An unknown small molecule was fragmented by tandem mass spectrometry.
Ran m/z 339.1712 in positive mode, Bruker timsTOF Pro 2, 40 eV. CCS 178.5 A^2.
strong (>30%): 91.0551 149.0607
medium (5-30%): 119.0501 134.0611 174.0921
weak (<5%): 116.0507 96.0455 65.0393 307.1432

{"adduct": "[M+H]+", "formula": "C20H22N2O3", "smiles": "COCc1ccccc1C(=O)NC1CC(=O)N(Cc2ccccc2)C1", "name": "N-(1-benzyl-5-oxopyrrolidin-3-yl)-2-(methoxymethyl)benzamide"}
